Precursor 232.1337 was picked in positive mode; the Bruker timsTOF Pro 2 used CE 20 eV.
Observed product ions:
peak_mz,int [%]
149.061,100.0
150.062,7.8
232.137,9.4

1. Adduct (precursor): [M+H-CH3OH]+
2. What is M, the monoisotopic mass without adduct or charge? 263.1521
3. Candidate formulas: C15H21NO3 (+1.9 ppm), C13H23F2NS (+2.7 ppm), C10H22ClN5O (+5.1 ppm), C8H18FN7O2 (+7.7 ppm); 8 CHNOPSFCl formulas within 10 ppm
4. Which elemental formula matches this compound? C15H21NO3
5. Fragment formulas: 149.061 C9H9O2+
6. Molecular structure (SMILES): COCC1CCC1NC(=O)c1ccc(OC)cc1C
